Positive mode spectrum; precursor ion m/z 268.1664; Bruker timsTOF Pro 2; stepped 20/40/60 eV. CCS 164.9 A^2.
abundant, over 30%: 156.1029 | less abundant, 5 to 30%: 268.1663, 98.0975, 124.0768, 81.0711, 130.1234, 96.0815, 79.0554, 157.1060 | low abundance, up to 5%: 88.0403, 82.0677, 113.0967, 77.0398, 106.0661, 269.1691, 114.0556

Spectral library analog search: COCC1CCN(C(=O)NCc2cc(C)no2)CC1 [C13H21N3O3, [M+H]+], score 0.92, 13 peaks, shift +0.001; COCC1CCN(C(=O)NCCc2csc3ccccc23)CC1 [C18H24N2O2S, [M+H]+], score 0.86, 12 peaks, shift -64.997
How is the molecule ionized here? [M+H]+
Possible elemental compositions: C11H26NO4P (-3.1 ppm), C13H21N3O3 (+3.1 ppm), C11H18FN7 (-6.2 ppm), C7H22N7O2P (+7.0 ppm), C10H25N3O3S (-9.5 ppm); 11 CHNOPSFCl formulas within 10 ppm
Give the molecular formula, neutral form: C13H21N3O3
Putative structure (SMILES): COCC1CCN(C(=O)Nc2c(C)noc2C)CC1
